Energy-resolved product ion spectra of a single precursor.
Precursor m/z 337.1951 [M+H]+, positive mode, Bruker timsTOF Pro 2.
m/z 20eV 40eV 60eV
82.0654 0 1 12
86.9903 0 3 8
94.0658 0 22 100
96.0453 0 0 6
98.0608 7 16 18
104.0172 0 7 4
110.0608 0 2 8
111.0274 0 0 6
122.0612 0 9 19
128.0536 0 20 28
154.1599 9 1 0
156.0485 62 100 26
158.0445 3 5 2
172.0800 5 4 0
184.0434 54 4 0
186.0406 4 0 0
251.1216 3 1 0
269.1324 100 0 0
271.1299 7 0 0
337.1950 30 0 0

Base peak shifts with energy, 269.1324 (C13H21N2O2S+) first, then 94.0658 (C6H8N+) at the top of the ramp.
- Fragment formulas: 269.1324 C13H21N2O2S+; 184.0434 C8H10NO2S+; 156.0485 C7H10NOS+; 128.0536 C6H10NS+; 122.0612 C7H8NO+; 98.0608 C5H8NO+; 94.0658 C6H8N+; 82.0654 C5H8N+
- What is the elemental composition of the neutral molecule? C18H28N2O2S
- Write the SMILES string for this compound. CC12CCC(=O)N1C(C(=O)N(C1CCCC1)C1CCCC1)CS2
